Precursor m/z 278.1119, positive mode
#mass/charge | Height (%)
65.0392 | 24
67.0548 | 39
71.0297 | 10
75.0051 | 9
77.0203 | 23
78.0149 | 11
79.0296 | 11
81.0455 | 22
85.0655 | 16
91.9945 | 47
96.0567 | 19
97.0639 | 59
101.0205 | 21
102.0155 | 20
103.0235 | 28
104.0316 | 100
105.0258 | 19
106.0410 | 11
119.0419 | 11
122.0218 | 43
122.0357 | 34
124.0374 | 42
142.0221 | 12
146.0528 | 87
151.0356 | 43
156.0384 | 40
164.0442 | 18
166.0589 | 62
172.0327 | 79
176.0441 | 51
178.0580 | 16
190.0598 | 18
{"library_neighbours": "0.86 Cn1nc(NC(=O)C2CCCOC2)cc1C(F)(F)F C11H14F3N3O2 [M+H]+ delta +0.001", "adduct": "[M+H]+", "neutral_mass": "277.1038", "formula": "C11H14F3N3O2", "precursor_ion": "C11H15F3N3O2+", "rdbe": "5", "groups": "amide, pyrazole, trifluoromethyl", "smiles": "Cn1nc(NC(=O)C2CCOCC2)cc1C(F)(F)F", "name": "N-[1-methyl-5-(trifluoromethyl)-1H-pyrazol-3-yl]oxane-4-carboxamide", "instrument": "Bruker timsTOF Pro 2", "collision_energy": "60 eV", "ccs": "157.8"}
